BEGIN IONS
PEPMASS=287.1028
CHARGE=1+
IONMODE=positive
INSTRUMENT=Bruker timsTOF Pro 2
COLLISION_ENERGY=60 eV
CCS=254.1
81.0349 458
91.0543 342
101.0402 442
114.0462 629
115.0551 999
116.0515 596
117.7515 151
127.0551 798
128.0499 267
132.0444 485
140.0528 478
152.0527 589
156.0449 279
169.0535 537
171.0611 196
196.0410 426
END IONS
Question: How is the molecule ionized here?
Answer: [M+H]+
Question: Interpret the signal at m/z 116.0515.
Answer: C8H6N+
Question: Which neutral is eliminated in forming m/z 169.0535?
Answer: C4H8NO3
Question: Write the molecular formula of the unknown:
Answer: C15H14N2O4
Question: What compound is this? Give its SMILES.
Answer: CON(C)C(=O)c1occc1COc1cccc(C#N)c1
Question: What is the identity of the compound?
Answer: 3-[(3-cyanophenoxy)methyl]-N-methoxy-N-methylfuran-2-carboxamide
